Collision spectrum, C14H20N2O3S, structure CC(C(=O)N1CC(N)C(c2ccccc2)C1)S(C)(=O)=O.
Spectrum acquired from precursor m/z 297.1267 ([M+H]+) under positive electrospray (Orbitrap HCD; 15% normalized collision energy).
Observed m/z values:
# DOMINANT
297.1267
# INTERMEDIATE
146.0960
# MINOR
218.1414, 280.1003
